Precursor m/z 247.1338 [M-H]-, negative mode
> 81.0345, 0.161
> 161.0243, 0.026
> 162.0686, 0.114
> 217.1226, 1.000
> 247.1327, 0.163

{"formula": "C15H20O3", "fragments": "217.1226 C14H17O2-, 162.0686 C10H10O2-, 81.0345 C5H5O-", "class": "Organoheterocyclic compounds / Coumarans", "smiles": "CC=CCCc1cc(O)c2c(c1)OC(C)C2CO", "instrument": "Orbitrap ID-X, MSn scans merged into one pseudo-MS2", "collision_energy": "stepped or merged NCE 20/30/40/60"}
